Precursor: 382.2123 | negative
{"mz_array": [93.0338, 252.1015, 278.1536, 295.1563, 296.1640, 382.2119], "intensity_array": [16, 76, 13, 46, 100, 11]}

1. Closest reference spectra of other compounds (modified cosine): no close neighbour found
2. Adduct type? [M-H]-
3. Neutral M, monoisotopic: 383.2209
4. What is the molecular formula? C22H29N3O3
5. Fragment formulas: 296.1640 C19H22NO2-; 295.1563 C19H21NO2-; 278.1536 C19H20NO-; 252.1015 C16H14NO2-; 93.0338 C6H5O-
6. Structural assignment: CC(Oc1ccc(C(=O)Nc2c(C(C)C)cccc2C(C)C)cc1)C(=O)NN
7. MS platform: Orbitrap ID-X
8. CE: NCE 30
